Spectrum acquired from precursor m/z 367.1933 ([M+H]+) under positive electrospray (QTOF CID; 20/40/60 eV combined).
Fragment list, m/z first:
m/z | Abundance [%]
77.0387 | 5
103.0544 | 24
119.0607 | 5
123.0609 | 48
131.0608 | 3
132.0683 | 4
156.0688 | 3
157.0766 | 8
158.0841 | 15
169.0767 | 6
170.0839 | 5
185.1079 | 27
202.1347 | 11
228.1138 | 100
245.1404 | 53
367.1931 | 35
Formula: C21H23FN4O
Name: 4-(1H-1,3-benzodiazol-2-yl)-N-[1-(4-fluorophenyl)ethyl]piperidine-1-carboxamide
Smiles: CC(NC(=O)N1CCC(c2nc3ccccc3[nH]2)CC1)c1ccc(F)cc1
